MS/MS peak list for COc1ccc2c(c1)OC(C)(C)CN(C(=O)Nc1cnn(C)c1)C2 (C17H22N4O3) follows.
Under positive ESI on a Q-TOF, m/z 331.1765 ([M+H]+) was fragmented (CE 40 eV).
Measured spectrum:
Weak, 0-5% | 72.081, 82.053, 84.082, 96.056, 109.066
Medium, 5-30% | 81.046, 137.060
Strong, 30-100% | 124.051
Ion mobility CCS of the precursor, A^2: 187.4
